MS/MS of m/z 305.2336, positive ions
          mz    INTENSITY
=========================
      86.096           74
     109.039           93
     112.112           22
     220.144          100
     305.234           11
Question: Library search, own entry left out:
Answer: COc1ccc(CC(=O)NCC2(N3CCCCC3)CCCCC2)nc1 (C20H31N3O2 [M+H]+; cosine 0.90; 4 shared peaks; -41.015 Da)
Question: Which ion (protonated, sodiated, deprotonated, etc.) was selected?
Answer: [M+H]+
Question: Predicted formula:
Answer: C17H28N4O
Question: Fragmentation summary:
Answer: 220.144 C12H18N3O+; 109.039 C5H5N2O+; 86.096 C5H12N+
Question: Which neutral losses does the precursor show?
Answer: C5H11N (piperidine) to 220.144
Question: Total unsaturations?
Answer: 6
Question: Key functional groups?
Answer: amide; tertiary amine; piperidine; pyrazole
Question: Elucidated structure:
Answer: Cc1[nH]ncc1C(=O)NCC1(N2CCCCC2)CCCCC1
Question: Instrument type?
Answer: Orbitrap ID-X
Question: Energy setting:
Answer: 30% (normalized)
